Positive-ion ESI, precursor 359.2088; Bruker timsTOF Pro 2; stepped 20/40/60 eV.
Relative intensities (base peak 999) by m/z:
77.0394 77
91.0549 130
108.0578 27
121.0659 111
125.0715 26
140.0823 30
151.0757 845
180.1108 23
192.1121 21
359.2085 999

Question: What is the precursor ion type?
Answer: [M+H]+
Question: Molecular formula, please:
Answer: C19H26N4O3
Question: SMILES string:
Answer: C1(Nc2cc(C)nc(CO)n2)CCN(Cc2cc(OC)cc(OC)c2)C1
Question: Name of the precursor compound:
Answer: [4-({1-[(3,5-dimethoxyphenyl)methyl]pyrrolidin-3-yl}amino)-6-methylpyrimidin-2-yl]methanol
